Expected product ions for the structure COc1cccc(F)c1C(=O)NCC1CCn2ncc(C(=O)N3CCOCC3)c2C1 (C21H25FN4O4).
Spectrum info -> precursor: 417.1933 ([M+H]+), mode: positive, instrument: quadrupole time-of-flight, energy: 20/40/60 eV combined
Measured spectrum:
417.1943	33
348.1358	3
330.1263	100
312.1152	41
297.0909	3
296.0837	3
286.1353	2
179.0826	5
161.0720	27
153.0354	27
138.0119	3
